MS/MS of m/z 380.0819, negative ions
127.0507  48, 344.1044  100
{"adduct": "[M+Cl]-", "candidate_formulas": "C17H16FN3O4 (0.0 ppm), C13H21ClN5O2P (+1.0 ppm), C14H29Cl2NS2 (+1.9 ppm), C13H20F4NO3P (+2.3 ppm), C11H17FN7O3P (+3.0 ppm); 41 CHNOPSFCl formulas within 5 ppm", "formula": "C17H16FN3O4", "fragments": "344.1044 C17H15FN3O4-, 127.0507 C5H7N2O2-", "smiles": "C1CC(NC(=O)CCc2ncc(-c3ccc(F)cc3)o2)C(=O)NC1=O", "instrument": "Orbitrap ID-X", "collision_energy": "NCE 20"}
